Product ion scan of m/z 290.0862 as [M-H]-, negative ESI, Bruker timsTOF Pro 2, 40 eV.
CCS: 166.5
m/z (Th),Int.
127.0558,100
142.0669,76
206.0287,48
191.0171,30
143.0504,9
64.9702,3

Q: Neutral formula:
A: C15H17NO3S
Q: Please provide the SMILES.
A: O=S(=O)(NCC1(O)CCC1)c1cccc2ccccc12
